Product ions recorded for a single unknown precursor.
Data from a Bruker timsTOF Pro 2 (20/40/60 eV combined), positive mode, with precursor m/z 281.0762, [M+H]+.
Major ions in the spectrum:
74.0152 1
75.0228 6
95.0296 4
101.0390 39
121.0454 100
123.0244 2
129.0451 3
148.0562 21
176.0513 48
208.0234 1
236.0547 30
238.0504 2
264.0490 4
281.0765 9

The [M+H]+ assignment implies a neutral mass of 281.0762 - 1.0073 = 280.0689 Da.
Formula: C13H13FN2O2S, +2.7 ppm, RDBE 8 (one of 43 candidates at 10 ppm).
Product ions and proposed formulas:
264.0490 C13H11FNO2S+, loss of ammonia (H3N)
236.0547 C12H11FNOS+, loss of formamide (or NH3 + CO) (CH3NO)
176.0513 C10H7FNO+, loss of C3H7NOS
148.0562 C9H7FN+, loss of C4H7NO2S
95.0296 C6H4F+, loss of C7H10N2O2S
75.0228 C6H3+, loss of C7H11FN2O2S
The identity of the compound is CC(SCc1coc(-c2ccc(F)cc2)n1)C(N)=O, formula C13H13FN2O2S.
